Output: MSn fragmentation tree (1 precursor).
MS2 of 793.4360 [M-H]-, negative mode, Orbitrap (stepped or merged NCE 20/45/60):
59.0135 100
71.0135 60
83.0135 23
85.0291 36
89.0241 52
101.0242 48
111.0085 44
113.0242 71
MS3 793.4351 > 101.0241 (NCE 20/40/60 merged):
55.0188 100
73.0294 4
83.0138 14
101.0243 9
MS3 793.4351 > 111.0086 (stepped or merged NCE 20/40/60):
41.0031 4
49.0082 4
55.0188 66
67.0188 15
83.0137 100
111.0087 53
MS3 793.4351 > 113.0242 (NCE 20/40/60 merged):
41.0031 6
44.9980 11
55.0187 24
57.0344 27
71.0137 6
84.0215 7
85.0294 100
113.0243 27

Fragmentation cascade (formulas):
C42H65O14- -(C38H60O11)-> C4H5O3-
C42H65O14- -(C37H62O11)-> C5H3O3-
C42H65O14- -(C37H60O11)-> C5H5O3-
FORMULA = C42H66O14
CLASS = Lipids and lipid-like molecules > Prenol lipids > Terpene glycosides
NP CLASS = Terpenoids / Triterpenoids / Oleanane triterpenoids
SMILES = CC1(C)CCC2(C(=O)O)CCC3(C)C(=CCC4C5(C)CCC(OC6OC(C(=O)O)C(O)C(OC7OC(CO)C(O)C(O)C7O)C6O)C(C)(C)C5CCC43C)C2C1
NAME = Calenduloside G
MAIN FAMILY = Araliaceae
